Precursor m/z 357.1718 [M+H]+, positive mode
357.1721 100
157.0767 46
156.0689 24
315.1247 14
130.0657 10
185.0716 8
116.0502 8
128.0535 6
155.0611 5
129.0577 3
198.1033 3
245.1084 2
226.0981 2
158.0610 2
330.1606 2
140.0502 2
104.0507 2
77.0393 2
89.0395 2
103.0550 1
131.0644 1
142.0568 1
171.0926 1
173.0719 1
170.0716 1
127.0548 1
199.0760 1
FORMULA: C22H20N4O
NEUTRAL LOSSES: C3H6 (propene) to 315.1247
GROUPS: amide, nitrile, benzene ring
SMILES: CC(C)N(Cc1ccc(C#N)cc1)C(=O)c1cnnc(-c2ccccc2)c1
INSTRUMENT: Bruker timsTOF Pro 2
COLLISION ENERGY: 20/40/60 eV combined
CCS: 184.6
